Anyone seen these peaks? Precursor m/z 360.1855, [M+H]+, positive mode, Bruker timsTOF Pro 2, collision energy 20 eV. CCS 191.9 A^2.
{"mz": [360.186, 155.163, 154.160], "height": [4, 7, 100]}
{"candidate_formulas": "C18H25N5OS (+0.7 ppm), C13H25F4N5S (+4.3 ppm), C12H30ClN5O3S (+6.8 ppm), C18H22FN5O2 (+6.9 ppm); 47 CHNOPSFCl formulas within 10 ppm", "formula": "C18H25N5OS", "precursor_ion": "C18H26N5OS+", "fragments": "154.160 C10H20N+", "smiles": "CN(Cc1nnc2n(C)c(=O)c3sccc3n12)C1CCC(C)(C)CC1"}
